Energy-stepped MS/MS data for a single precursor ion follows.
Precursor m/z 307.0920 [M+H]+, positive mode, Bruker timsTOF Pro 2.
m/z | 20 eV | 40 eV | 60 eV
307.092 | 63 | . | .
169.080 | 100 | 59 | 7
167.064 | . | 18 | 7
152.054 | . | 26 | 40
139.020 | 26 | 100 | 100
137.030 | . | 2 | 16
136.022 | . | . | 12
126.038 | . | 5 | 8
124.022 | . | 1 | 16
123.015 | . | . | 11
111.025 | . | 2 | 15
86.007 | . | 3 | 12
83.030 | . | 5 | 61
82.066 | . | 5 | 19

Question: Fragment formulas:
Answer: 139.020 C7H4FO2+, 111.025 C6H4FO+, 83.030 C5H4F+, 82.066 C5H8N+
Question: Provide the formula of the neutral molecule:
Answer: C15H15FN2O2S
Question: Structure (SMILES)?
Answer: c1cnc(C2CCN(C(=O)c3c(O)cccc3F)CC2)s1
